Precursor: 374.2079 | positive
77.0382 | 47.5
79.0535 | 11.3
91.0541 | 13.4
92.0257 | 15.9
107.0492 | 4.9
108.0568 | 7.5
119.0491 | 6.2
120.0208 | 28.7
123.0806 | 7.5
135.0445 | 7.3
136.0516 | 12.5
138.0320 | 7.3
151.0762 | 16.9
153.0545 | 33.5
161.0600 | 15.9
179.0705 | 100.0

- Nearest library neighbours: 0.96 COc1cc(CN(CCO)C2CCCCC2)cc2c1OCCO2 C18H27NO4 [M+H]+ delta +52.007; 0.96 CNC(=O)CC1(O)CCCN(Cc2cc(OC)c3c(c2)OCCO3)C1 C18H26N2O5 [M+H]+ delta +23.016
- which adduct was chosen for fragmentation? [M+H]+
- Neutral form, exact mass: 373.2002
- Candidate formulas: C20H27N3O4 (+1.3 ppm), C17H31ClF3NO2 (+2.9 ppm), C10H28FN9O3S (-3.6 ppm), C12H32ClN7O2S (-5.5 ppm), C16H23N9O2 (+8.4 ppm); 54 CHNOPSFCl formulas within 10 ppm
- Give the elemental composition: C20H27N3O4
- Which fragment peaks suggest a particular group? 107.0492 = hydroxybenzyl; 91.0541 = benzyl/tropylium; 77.0382 = phenyl
- Translate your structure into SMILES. CCn1nccc1C1OCCC1CNCc1cc(OC)c2c(c1)OCCO2
- Instrument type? Bruker timsTOF Pro 2
- CE: 60 eV
- CCS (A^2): 191.8
